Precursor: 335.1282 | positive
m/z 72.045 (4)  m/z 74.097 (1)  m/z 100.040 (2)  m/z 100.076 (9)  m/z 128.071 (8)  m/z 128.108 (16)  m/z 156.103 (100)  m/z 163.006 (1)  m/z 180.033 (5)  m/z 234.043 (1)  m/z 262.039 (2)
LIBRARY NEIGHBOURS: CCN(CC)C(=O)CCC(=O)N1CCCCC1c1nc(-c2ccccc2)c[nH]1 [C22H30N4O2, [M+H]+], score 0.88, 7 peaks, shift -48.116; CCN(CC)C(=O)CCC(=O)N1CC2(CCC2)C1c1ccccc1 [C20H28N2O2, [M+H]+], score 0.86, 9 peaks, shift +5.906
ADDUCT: [M+H]+
NEUTRAL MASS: 334.1197
FORMULA: C16H19ClN4O2
RDBE: 9
SMILES: CCN(CC)C(=O)CCC(=O)Nc1ccc2cc(Cl)cnc2n1
NAME: N'-(6-chloro-1,8-naphthyridin-2-yl)-N,N-diethylbutanediamide
INSTRUMENT: Bruker timsTOF Pro 2
COLLISION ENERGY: stepped 20/40/60 eV
